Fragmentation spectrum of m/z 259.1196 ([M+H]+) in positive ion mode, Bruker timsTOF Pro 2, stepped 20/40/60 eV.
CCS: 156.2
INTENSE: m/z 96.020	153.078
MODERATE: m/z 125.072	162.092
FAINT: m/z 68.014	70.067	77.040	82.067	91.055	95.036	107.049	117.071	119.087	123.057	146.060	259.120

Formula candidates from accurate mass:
C10H15FN4O3 (-1.9 ppm), C13H14N4O2 (+2.5 ppm), C9H19FO7 (+3.3 ppm), C8H15ClN8 (+5.8 ppm), C8H20FN2O4P (-8.3 ppm); 16 CHNOPSFCl formulas within 10 ppm
Elemental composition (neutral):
C13H14N4O2
Structure, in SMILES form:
CC1COc2ccccc2CN1C(=O)c1c[nH]nn1
